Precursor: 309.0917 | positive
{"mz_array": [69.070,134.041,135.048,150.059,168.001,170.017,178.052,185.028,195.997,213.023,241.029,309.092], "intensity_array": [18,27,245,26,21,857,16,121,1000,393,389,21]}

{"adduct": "[M+H]+", "formula": "C14H14ClFN4O", "groups": "amide; benzene ring; aryl fluoride; aryl chloride", "smiles": "CC1(NC(=O)c2cn(-c3cccc(Cl)c3F)nn2)CCC1", "name": "1-(3-chloro-2-fluorophenyl)-N-(1-methylcyclobutyl)-1H-1,2,3-triazole-4-carboxamide", "instrument": "Bruker timsTOF Pro 2", "collision_energy": "20 eV", "ccs": "250.7"}
